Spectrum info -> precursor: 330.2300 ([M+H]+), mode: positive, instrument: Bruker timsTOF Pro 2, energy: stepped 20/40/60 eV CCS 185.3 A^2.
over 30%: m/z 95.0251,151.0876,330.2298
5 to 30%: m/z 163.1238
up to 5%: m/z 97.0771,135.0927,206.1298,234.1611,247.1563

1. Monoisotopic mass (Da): 329.2216
2. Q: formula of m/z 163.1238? C10H15N2+
3. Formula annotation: C18H27N5O
4. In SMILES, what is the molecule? CCn1ccnc1C1CCCCN1C(=O)c1cnn(CC(C)C)c1
